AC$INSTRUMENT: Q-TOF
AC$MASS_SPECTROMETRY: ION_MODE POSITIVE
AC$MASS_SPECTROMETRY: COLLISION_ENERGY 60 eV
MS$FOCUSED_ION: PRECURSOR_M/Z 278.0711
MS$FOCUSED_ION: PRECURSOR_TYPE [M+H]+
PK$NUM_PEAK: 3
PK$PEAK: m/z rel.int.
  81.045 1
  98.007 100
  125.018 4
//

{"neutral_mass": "277.0633", "candidate_formulas": "C12H17Cl2NO2 (+0.7 ppm), C9H5F2N9 (+0.8 ppm), C11H11N5O2S (+1.7 ppm), C9H16N3O3PS (-4.2 ppm), C8H10ClF2N7 (-5.8 ppm); 36 CHNOPSFCl formulas within 10 ppm", "formula": "C11H11N5O2S", "fragments": "98.007 C4H4NS+", "smiles": "C(c1nccs1)n1cnc2c1c(=O)n(C)c(=O)n2C"}
